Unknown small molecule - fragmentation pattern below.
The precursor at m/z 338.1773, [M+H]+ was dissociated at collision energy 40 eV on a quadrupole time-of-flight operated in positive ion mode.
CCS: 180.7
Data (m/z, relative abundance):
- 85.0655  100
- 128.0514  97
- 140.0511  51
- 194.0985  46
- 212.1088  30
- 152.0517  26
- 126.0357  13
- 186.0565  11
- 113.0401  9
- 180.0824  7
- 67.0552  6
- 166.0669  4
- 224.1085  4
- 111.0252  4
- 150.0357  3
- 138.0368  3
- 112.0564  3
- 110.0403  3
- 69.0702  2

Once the [M+H]+ adduct is accounted for, M = 338.1773 - 1.0073 = 337.1700 Da.
Within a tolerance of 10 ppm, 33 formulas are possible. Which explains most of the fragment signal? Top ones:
C18H24FNO4 +3.2 ppm, 100%
C16H21F2N5O -4.1 ppm, 99%
C14H23N7OS +4.6 ppm, 97%
C13H22F3N5O2 -7.5 ppm, 95%
C11H21F2N7O3 +7.8 ppm, 98%
C18H24FNO4 was retained as the molecular formula: +3.2 ppm, RDBE 7, best fragment agreement.
What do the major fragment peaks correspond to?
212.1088 C11H15FNO2+, loss of C7H10O2
194.0985 C11H13FNO+, loss of C7H12O3
186.0565 C8H9FNO3+, loss of C10H16O
152.0517 C8H7FNO+, loss of C10H18O3
140.0511 C7H7FNO+, loss of C11H18O3
128.0514 C6H7FNO+, loss of C12H18O3
126.0357 C6H5FNO+, loss of C12H20O3
113.0401 C6H6FO+, loss of C12H19NO3
85.0655 C5H9O+, loss of C13H16FNO3
Structure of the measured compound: 2-(cyclopentyloxy)-N-{5-fluoro-2-[(oxolan-2-yl)methoxy]phenyl}acetamide, C18H24FNO4, O=C(COC1CCCC1)Nc1cc(F)ccc1OCC1CCCO1.
